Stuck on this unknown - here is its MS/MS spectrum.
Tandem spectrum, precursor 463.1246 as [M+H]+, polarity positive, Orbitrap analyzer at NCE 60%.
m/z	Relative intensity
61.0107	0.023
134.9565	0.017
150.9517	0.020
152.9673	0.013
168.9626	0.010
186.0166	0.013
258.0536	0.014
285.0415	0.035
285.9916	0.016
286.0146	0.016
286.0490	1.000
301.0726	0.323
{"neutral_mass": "462.1162", "formula": "C22H22O11", "rdbe": "12", "np_class": "Shikimates and Phenylpropanoids; Isoflavonoids", "smiles": "COc1c(OC2OC(CO)C(O)C(O)C2O)cc2occ(-c3ccc(O)cc3)c(=O)c2c1O", "name": "Tectoridin"}
